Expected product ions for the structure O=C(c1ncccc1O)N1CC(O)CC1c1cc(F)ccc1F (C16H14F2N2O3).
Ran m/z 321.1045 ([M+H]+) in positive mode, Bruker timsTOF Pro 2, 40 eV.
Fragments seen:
strong (>30%): 94.0298 182.0784 [C10H10F2N+] 122.0243 165.0518 [C10H7F2+]
medium (5-30%): 145.0456 181.0616 [C8H9N2O3+] 163.0515 164.0420 [C10H6F2+] 112.0405 135.0584 127.0362 [C7H5F2+] 162.0719 [C10H9FN+] 140.0342
weak (<5%): 108.0449 [C6H6NO+] 176.0584 [C9H8N2O2+] 115.0547 150.0427 [C7H6N2O2+] 285.0836 [C16H11F2N2O+]
CCS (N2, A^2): 165.9
